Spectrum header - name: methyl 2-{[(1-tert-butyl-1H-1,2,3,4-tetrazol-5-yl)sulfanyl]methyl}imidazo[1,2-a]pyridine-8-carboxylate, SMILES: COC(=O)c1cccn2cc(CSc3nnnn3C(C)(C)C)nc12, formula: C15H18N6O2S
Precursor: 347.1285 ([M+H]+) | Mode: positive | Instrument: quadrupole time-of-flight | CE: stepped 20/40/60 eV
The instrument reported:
mz_values = np.array([130.053,162.025,189.012,189.067,221.039,263.060,291.066,347.129])
intensity_values = np.array([186,180,453,630,1000,221,268,226])
annotation = ["C8H6N2+","C8H6N2S+","C9H5N2OS+","C10H9N2O2+","C10H9N2O2S+","","C11H11N6O2S+","C15H19N6O2S+"]
CCS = 178.6
